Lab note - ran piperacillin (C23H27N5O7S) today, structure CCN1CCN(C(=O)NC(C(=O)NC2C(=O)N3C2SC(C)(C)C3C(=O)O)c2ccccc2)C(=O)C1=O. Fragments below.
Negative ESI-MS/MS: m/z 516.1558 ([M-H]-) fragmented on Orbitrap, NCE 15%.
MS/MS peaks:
330.0907: 70 (C16H16N3O3S-), 233.0379: 100 (C11H9N2O2S-)
